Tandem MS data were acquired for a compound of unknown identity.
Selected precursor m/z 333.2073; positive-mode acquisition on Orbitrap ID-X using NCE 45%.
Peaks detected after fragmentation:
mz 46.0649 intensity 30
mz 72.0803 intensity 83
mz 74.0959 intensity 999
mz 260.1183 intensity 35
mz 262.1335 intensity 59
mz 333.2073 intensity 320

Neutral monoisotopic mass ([M+H]+): 333.2073 - 1.0073 = 332.2000 Da
At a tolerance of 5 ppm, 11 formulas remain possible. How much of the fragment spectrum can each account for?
C21H24N4 -0.2 ppm, 100%
C13H25F5N4 +0.3 ppm, 100%
C11H22F2N10 +1.0 ppm, 100%
C13H28N6O2S +1.7 ppm, 100%
Equal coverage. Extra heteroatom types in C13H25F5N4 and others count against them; C21H24N4 stands (-0.2 ppm, RDBE 12).
Product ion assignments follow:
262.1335 C17H16N3+, loss of C4H9N
260.1183 C17H14N3+, loss of diethylamine (C4H11N)
74.0959 C4H12N+, loss of C17H13N3
72.0803 C4H10N+, loss of C17H15N3
46.0649 C2H8N+, loss of C19H17N3
Substructures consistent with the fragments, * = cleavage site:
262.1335 *C=Nc1nc2c(c(-c3ccccc3)c1C#N)CCCC2
260.1183 *C=Nc1nc2c(c(-c3ccccc3)c1C#N)CCCC2
74.0959 *N(CC)CC
72.0803 *N(CC)CC
Hit: N'-(3-cyano-4-phenyl-5,6,7,8-tetrahydro-2-quinolinyl)-N,N-diethylimidoformamide, C21H24N4, CCN(C=Nc1nc2c(c(-c3ccccc3)c1C#N)CCCC2)CC
